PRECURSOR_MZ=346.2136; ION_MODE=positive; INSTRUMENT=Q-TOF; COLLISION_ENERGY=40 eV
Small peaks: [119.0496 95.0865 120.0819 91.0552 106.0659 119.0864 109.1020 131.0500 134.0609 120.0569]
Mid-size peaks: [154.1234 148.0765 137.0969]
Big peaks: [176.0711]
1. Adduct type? [M+H]+
2. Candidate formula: C19H27N3O3
3. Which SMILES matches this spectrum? CC(NC(=O)CC1(CN)CCCCC1)c1ccc2c(c1)NC(=O)CO2
